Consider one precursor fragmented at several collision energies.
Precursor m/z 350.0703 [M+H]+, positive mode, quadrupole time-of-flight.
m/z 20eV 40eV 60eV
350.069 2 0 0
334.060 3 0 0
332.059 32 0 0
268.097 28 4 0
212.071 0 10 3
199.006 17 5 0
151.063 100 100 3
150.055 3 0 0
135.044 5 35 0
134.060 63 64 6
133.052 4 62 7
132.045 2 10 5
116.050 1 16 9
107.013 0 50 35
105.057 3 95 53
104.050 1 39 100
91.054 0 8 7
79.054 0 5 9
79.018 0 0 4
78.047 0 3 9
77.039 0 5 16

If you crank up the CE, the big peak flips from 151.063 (C8H9NO2+) to 104.050 (C7H6N+).
1. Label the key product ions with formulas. 332.059 C16H14NO5S+; 199.006 C8H7O4S+; 151.063 C8H9NO2+; 135.044 C8H7O2+; 134.060 C8H8NO+; 133.052 C8H7NO+; 116.050 C8H6N+; 107.013 C6H3O2+
2. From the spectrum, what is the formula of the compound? C16H15NO6S
3. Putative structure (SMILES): CN(c1ccccc1C(=O)O)S(=O)(=O)c1cccc2c1OCCO2
